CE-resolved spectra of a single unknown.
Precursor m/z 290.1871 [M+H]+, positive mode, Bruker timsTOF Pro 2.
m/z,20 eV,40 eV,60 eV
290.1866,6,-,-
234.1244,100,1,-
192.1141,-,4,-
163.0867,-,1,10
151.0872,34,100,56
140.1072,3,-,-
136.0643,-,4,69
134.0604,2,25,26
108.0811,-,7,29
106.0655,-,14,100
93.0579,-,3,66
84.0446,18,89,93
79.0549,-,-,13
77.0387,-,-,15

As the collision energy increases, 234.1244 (C12H16N3O2+) gives way to 106.0655 (C7H8N+) as the dominant ion.
Fragments: 234.1244 C12H16N3O2+; 163.0867 C9H11N2O+; 151.0872 C8H11N2O+; 136.0643 C7H8N2O+; 134.0604 C8H8NO+; 108.0811 C7H10N+; 106.0655 C7H8N+; 93.0579 C6H7N+
Formula: C16H23N3O2
Smiles: CCc1cncc(C(=O)NC2CC(=O)N(C(C)(C)C)C2)c1
Name: N-(1-tert-butyl-5-oxopyrrolidin-3-yl)-5-ethylpyridine-3-carboxamide
